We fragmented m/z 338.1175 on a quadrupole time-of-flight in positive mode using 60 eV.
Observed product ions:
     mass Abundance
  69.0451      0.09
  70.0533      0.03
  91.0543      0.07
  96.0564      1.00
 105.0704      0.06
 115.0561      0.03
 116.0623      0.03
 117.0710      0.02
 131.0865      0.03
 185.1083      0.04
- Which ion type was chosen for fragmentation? [M+H]+
- Anyone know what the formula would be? C15H19N3O4S
- Report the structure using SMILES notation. Cc1cc(C)c(S(=O)(=O)Nc2cnn(C)c2)c(C)c1CC(=O)O
- Identify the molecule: 2-{2,4,6-trimethyl-3-[(1-methyl-1H-pyrazol-4-yl)sulfamoyl]phenyl}acetic acid
